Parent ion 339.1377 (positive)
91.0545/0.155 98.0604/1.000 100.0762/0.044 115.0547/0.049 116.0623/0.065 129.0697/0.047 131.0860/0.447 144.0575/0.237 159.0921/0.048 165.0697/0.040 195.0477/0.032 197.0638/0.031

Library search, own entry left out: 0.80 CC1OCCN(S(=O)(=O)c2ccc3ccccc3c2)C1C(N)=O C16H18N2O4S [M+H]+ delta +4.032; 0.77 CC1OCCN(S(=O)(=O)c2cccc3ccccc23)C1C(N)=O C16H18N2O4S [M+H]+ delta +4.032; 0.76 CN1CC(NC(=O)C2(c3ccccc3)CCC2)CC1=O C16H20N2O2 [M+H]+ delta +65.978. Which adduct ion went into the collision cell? [M+H]+. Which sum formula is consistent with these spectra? C16H22N2O4S. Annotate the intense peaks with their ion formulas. 195.0477 C10H11O2S+; 131.0860 C10H11+; 129.0697 C10H9+; 116.0623 C9H8+; 115.0547 C9H7+; 100.0762 C5H10NO+; 98.0604 C5H8NO+; 91.0545 C7H7+. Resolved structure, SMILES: C1CCCc2cc(S(=O)(=O)N3CCOC(C)C3C(N)=O)ccc21. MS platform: Bruker timsTOF Pro 2. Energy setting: 40 eV. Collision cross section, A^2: 176.0.
